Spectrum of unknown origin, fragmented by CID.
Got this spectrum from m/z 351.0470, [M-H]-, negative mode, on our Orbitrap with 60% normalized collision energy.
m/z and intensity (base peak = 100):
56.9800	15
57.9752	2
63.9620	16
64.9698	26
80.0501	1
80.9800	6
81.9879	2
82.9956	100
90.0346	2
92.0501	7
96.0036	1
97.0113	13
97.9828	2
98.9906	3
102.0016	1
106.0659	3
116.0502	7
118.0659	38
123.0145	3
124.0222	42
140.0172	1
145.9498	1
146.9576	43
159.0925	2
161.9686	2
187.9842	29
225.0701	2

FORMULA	C15H16N2O4S2
GROUPS	carboxylic acid, aniline nitrogen, sulfonamide, benzene ring, piperazine, thiophene
SMILES	O=C(O)c1cc(S(=O)(=O)N2CCN(c3ccccc3)CC2)cs1
